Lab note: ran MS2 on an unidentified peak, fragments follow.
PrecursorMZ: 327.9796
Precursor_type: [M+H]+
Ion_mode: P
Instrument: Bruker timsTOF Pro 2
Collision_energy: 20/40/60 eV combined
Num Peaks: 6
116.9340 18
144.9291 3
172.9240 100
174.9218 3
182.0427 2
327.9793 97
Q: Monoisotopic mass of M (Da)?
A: 326.9718
Q: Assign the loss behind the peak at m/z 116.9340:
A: C7H8F3NO3
Q: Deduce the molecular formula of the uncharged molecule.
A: C10H9BrF3NO3
Q: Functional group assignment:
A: amide; alcohol; pyrrolidine; furan; trifluoromethyl; aryl bromide
Q: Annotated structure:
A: OC1(C(F)(F)F)CCN(C(=O)c2ccc(Br)o2)C1
Q: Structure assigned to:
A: 1-(5-bromofuran-2-carbonyl)-3-(trifluoromethyl)pyrrolidin-3-ol
